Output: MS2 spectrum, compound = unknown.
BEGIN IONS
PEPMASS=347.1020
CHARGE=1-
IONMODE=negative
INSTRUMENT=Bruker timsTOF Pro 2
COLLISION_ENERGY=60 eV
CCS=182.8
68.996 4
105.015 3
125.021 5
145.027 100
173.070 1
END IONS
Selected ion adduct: [M-H]-
Identify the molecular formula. C18H15F3N2O2
Structure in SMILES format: O=C(Nc1cccc(N2CCCC2=O)c1)c1ccccc1C(F)(F)F
